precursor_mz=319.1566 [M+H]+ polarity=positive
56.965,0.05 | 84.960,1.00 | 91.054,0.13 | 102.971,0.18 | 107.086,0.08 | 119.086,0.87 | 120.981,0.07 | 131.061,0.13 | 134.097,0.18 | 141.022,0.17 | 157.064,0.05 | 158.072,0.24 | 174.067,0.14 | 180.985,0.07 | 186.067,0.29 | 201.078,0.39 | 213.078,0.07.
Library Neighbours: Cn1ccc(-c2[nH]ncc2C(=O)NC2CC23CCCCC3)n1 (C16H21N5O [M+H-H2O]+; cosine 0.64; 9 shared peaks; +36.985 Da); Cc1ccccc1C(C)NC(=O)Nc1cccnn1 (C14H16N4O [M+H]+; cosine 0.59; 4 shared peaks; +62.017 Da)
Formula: C19H18N4O
Diagnostic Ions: 91.054 = benzyl/tropylium
Rdbe: 13
Smiles: C(=O)(NCc1ccc(C)c(C)c1)c1ccc(-c2cncnc2)nc1
Name: N-[(3,4-DIMETHYLPHENYL)METHYL]-6-(PYRIMIDIN-5-YL)PYRIDINE-3-CARBOXAMIDE
Instrument: Orbitrap ID-X
Collision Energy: NCE 60%
